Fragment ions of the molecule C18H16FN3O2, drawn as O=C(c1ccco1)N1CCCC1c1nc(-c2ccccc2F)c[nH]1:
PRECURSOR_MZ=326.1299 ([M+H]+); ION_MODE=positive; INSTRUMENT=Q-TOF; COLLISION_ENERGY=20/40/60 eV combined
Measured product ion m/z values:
mz=215.099 int=100 C13H12FN2+
mz=326.130 int=75 C18H17FN3O2+
mz=109.045 int=20 C7H6F+
mz=200.075 int=17 C12H9FN2+
mz=136.056 int=16
mz=95.013 int=14 C5H3O2+
mz=213.083 int=6 C13H10FN2+
mz=164.071 int=4 C9H10NO2+
mz=175.067 int=4 C10H8FN2+
mz=176.075 int=4 C10H9FN2+
mz=116.050 int=3 C8H6N+
mz=202.089 int=3
mz=163.067 int=3 C9H8FN2+
mz=135.048 int=3
CCS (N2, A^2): 174.2
